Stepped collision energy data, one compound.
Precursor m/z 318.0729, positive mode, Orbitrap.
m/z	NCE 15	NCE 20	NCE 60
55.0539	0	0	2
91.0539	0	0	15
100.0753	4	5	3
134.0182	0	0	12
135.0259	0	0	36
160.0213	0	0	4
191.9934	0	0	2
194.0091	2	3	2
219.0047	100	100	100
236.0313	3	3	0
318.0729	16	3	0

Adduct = [M+H]+
Formula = C15H15N3OS2
Smiles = O=C(NC(=S)Nc1nc(-c2ccccc2)cs1)C1CCC1
